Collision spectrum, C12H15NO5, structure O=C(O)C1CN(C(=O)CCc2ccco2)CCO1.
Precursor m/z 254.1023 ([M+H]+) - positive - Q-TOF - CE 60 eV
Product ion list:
| m/z | rel. int. |
|---|---|
| 81.034 | 100 |
| 86.061 | 36 |
| 95.050 | 6 |
| 130.049 | 3 |
CCS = 151.0
